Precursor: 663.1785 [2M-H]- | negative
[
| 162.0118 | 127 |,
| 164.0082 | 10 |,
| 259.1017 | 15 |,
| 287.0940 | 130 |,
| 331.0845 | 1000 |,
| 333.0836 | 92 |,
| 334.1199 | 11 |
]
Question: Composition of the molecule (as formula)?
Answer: C17H17ClN2O3
Question: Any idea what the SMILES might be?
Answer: O=C(c1ccc(Cl)c2cccnc12)N1CCCC(C)(C(=O)O)C1
Question: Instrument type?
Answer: Bruker timsTOF Pro 2
Question: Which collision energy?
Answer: 20/40/60 eV combined
Question: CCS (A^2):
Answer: 253.2
